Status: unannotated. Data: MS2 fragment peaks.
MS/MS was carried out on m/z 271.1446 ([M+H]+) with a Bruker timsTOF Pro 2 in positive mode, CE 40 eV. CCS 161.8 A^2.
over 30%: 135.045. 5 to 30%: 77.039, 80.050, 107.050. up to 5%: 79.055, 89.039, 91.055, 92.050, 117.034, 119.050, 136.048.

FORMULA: C16H18N2O2
NAME: 3-({ethyl[(pyridin-4-yl)methyl]amino}methyl)benzoic acid
SMILES: C(C)N(Cc1ccncc1)Cc1cccc(C(=O)O)c1
